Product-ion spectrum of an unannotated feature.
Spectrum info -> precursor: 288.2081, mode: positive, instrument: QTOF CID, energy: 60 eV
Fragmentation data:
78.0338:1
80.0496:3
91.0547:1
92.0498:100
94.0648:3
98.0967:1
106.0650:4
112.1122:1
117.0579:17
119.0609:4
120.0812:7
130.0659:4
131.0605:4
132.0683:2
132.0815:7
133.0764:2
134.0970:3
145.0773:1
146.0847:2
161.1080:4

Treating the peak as [M+H]+ leaves a neutral of 288.2081 - 1.0073 = 287.2008 Da.
Exam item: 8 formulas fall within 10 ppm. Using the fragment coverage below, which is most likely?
C14H26FN3O2 -0.3 ppm, 4%
C15H30NO2P -2.1 ppm, 3%
C17H25N3O +3.7 ppm, 96%
C7H23F2N9O +5.1 ppm, 10%
C10H22FN9 +9.1 ppm, 85%
Going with C17H25N3O here - most fragments fit it, +3.7 ppm off, RDBE 7.
Here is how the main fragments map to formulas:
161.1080 C10H13N2+, loss of C7H13NO
132.0815 C9H10N+, loss of C8H16N2O
120.0812 C8H10N+, loss of C9H16N2O
117.0579 C8H7N+, loss of C9H19N2O
92.0498 C6H6N+, loss of C11H20N2O
Fragment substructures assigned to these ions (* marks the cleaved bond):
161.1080 *CN(Cc1ccccn1)C1CC1
92.0498 *Cc1ccccn1
This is 2-{cyclopropyl[(pyridin-2-yl)methyl]amino}-1-(3-methylpiperidin-1-yl)ethan-1-one (C17H25N3O): CC1CCCN(C(=O)CN(Cc2ccccn2)C2CC2)C1
